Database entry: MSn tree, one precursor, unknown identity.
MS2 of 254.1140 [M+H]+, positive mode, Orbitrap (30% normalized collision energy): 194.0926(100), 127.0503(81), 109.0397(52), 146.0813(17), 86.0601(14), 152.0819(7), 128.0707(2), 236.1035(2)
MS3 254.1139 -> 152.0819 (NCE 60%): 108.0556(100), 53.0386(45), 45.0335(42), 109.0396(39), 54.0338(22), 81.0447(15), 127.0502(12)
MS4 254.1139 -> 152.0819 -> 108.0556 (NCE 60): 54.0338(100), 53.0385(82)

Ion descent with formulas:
C11H16N3O4+ -(C4H6O3)-> C7H10N3O+ -(C2H4O)-> C5H6N3+
{"formula": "C11H15N3O4", "smiles": "OC(=O)CC1COCCN1C(=O)c1[nH]ncc1C"}
